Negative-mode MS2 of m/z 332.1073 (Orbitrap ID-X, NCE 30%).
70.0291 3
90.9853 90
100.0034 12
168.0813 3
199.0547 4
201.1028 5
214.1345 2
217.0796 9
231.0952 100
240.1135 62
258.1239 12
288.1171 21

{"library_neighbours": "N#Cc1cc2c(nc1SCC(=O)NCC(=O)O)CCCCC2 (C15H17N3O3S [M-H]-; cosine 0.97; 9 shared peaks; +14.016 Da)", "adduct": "[M-H]-", "candidate_formulas": "C16H19N3O3S (-0.4 ppm), C19H15F4N (+1.5 ppm), C10H22Cl2FN5O2 (+3.4 ppm), C9H22ClFN5O3P (+3.9 ppm); 34 CHNOPSFCl formulas within 5 ppm", "formula": "C16H19N3O3S", "precursor_ion": "C16H18N3O3S-", "fragments": "288.1171 C15H18N3OS-; 231.0952 C13H15N2S-; 217.0796 C12H13N2S-; 100.0034 C3H2NO3-; 70.0291 C3H4NO-", "neutral_losses": "CO2 (carbon dioxide) to 288.1171", "rdbe": "9", "groups": "carboxylic acid; amide; nitrile; thioether; pyridine", "smiles": "CCC1CCc2nc(SCC(=O)NCC(=O)O)c(C#N)cc2C1"}
